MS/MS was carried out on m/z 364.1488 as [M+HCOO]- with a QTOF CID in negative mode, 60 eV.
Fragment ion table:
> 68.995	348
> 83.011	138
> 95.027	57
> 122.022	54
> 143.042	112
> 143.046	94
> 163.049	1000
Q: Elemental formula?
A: C14H20F3N3O2
Q: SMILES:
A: COC1(C(C)NC(=O)c2cn(CC(F)(F)F)nc2C)CCC1
